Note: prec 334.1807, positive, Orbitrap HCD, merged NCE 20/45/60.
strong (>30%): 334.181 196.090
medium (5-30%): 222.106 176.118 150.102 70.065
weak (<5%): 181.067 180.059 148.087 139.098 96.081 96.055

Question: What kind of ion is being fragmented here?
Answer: [M+H]+
Question: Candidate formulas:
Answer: C15H23N7S (-0.4 ppm), C22H23NO2 (+1.6 ppm), C11H26ClF2N5O2 (-2.7 ppm), C14H27N3O4S (+3.6 ppm), C12H24FN7OS (-3.9 ppm); 16 CHNOPSFCl formulas within 5 ppm
Question: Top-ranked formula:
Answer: C15H23N7S
Question: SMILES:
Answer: CCc1cc(N2CCN(CCn3nccn3)CC2)nc(SC)n1
